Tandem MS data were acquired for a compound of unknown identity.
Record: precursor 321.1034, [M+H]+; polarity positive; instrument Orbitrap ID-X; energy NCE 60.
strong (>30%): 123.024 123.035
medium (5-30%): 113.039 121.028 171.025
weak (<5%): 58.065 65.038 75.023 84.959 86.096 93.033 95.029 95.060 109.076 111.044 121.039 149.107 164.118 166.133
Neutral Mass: 320.0972
Precursor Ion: C16H15F2N2O3+
Fragments: 171.025 C8H5F2O2+; 123.024 C7H4FO+; 121.028 C7H5O2+
Formula: C16H14F2N2O3
Rdbe: 10
Groups: amide, benzene ring, pyridine
Smiles: FC(F)Oc1ccccc1C(=O)N1CC(C)Oc2ncccc21
